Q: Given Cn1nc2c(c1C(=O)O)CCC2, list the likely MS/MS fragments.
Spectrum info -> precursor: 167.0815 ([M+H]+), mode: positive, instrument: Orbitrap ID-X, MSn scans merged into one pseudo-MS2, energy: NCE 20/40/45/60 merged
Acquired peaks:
major (30-100%)	95.0603 [C5H7N2+]	123.0915 [C7H11N2+]	139.0501 [C6H7N2O2+]	167.0816 [C8H11N2O2+]
moderate (5-30%)	42.0338	68.0493	94.0650	121.0759 [C7H9N2+]
